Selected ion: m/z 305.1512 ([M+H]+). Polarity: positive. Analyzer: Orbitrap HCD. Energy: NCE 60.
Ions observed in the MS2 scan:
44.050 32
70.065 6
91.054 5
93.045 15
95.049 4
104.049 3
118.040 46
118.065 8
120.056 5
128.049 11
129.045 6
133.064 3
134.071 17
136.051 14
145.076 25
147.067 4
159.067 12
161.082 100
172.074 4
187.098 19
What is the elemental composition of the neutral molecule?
C17H16N6
Proposed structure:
N#Cc1ccccc1N1CCN(c2ncnc3[nH]ccc23)CC1
